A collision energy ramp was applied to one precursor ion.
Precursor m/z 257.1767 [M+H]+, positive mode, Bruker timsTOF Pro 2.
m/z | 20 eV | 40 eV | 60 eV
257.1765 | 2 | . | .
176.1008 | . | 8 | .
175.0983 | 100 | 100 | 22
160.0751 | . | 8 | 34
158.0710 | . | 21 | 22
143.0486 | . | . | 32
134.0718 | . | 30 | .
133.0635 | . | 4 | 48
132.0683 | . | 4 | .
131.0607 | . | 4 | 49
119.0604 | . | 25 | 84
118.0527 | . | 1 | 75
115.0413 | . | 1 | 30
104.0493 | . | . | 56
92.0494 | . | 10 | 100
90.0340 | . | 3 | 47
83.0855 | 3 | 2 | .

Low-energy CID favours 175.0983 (C9H11N4+), whereas high-energy CID favours 92.0494 (C6H6N+).
Elemental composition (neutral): C15H20N4
Molecular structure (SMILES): CC(Nc1cccc(-c2ncn(C)n2)c1)C1CCC1
